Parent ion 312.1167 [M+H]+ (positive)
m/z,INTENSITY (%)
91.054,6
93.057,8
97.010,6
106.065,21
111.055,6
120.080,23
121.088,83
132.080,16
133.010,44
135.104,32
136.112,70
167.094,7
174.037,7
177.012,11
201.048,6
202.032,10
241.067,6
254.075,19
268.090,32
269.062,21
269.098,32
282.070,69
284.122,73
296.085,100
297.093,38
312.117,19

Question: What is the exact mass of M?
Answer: 311.1092
Question: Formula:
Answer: C17H17N3OS
Question: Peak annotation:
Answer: 297.093 C16H15N3OS+, 296.085 C16H14N3OS+, 284.122 C16H18N3S+, 282.070 C15H12N3OS+, 268.090 C15H14N3S+, 136.112 C9H14N+, 135.104 C9H13N+, 121.088 C8H11N+
Question: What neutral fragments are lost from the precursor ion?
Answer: CH3 (a methyl radical) to 297.093, CO (carbon monoxide) to 284.122
Question: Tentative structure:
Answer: CC(C)(C)c1cc(C(=O)Nc2nc3ccccc3s2)ccn1
Question: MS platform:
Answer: Orbitrap ID-X
Question: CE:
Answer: NCE 60
